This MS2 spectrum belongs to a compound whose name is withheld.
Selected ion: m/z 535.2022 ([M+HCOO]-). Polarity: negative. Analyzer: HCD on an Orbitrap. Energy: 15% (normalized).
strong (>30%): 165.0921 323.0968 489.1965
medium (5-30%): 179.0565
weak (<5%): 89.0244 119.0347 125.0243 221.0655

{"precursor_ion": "C23H35O14-", "fragments": "489.1965 C22H33O12-; 323.0968 C12H19O10-; 179.0565 C6H11O6-; 165.0921 C10H13O2-; 119.0347 C4H7O4-", "neutral_losses": "CH2O2 (formic acid from the adduct) to 489.1965", "formula": "C22H34O12", "rdbe": "6", "np_class": "Terpenoids; Monoterpenoids; Secoiridoid monoterpenoids", "smiles": "CC1=C(C(=O)OC2OC(COC3OC(CO)C(O)C(O)C3O)C(O)C(O)C2O)C(C)(C)CC=C1", "name": "jasminoside R"}
